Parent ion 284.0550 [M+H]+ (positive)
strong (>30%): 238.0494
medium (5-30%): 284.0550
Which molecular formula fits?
C13H11F2NO2S
Top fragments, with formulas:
238.0494 C12H10F2NS+
Canonical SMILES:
CC(C)(C(=O)O)c1csc(-c2c(F)cccc2F)n1
Instrument:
Orbitrap ID-X
Which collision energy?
NCE 20%
